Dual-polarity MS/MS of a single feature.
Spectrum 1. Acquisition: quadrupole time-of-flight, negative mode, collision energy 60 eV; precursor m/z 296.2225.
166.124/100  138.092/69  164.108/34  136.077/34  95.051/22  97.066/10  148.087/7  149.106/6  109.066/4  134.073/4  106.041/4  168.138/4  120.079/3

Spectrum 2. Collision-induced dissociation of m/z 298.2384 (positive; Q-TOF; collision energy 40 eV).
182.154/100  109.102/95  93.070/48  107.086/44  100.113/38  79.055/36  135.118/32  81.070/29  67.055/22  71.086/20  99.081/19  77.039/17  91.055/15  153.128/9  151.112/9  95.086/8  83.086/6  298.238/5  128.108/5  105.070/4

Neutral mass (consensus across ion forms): 297.2298 from 296.2225 as [M-H]-; 297.2311 from 298.2384 as [M+H]+
Identify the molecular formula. C17H31NO3. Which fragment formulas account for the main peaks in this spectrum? from the [M+H]+ precursor, 182.154 C11H20NO+, 109.102 C8H13+, 107.086 C8H11+, 100.113 C6H14N+, 93.070 C7H9+. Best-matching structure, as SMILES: CCC(CC)(CNC1CCC2(CCOCC2)CC1)C(=O)O. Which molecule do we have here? 2-ethyl-2-[({3-oxaspiro[5.5]undecan-9-yl}amino)methyl]butanoic acid.
